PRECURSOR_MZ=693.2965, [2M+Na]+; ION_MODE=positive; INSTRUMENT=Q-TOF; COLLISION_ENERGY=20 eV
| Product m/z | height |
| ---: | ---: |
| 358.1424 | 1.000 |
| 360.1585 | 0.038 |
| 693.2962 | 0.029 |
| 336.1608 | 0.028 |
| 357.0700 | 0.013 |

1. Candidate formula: C18H22FNO4
2. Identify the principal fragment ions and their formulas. 358.1424 C18H22FNNaO4+
